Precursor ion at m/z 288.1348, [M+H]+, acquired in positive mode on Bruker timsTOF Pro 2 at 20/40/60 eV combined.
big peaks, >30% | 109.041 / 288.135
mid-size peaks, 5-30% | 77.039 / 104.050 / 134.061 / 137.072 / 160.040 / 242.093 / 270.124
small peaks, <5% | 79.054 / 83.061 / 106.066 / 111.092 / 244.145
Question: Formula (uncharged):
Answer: C15H17N3O3
Question: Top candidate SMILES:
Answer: CCn1nc(C)cc1C(=O)Nc1ccc(C)cc1C(=O)O
